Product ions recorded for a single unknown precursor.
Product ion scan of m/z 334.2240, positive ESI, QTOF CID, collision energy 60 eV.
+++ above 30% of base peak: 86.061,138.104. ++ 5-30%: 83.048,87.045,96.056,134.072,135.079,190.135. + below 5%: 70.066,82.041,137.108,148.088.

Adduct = [M+H]+
Formula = C17H27N5O2
Smiles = CC(=O)NCCCC(=O)N1CCCC1c1nnc2n1CCCCC2
